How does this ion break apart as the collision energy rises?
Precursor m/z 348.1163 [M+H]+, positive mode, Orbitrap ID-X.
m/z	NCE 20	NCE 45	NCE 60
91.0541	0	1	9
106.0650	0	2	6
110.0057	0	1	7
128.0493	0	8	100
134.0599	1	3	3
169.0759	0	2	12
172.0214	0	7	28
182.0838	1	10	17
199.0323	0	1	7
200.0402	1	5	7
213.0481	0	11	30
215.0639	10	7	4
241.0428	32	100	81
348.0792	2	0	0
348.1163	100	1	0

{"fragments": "241.0428 C13H9N2OS+, 215.0639 C12H11N2S+, 213.0481 C12H9N2S+", "formula": "C20H17N3OS", "smiles": "Cc1ccccc1NC(=O)c1cc2c(C)nn(-c3ccccc3)c2s1"}
